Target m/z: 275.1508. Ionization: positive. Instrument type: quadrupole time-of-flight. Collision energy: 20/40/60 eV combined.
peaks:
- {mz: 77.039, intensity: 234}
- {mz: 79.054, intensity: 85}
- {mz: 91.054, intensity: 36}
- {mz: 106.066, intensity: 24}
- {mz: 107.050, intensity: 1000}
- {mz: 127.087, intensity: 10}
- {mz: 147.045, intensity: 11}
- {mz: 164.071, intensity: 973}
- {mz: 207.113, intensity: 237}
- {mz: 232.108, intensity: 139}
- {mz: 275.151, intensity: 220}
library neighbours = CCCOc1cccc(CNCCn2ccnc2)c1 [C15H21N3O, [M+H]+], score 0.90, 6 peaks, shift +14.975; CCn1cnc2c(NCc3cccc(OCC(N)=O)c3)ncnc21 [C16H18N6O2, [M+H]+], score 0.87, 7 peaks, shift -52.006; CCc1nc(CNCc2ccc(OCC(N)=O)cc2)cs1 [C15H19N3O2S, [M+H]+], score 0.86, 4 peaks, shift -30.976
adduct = [M+H]+
neutral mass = 274.1430
formula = C14H18N4O2
diagnostic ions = 91.054 = benzyl/tropylium, 77.039 = phenyl
smiles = NC(=O)COc1cccc(CNCCn2cccn2)c1
